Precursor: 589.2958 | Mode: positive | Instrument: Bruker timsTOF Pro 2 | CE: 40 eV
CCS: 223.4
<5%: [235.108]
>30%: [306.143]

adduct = [2M+Na]+
formula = C13H21N3O4
fragments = 306.143 C13H21N3NaO4+
smiles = C(N)(=O)C1(COC)CCCN1C(=O)C1CN(C(C)=O)C1
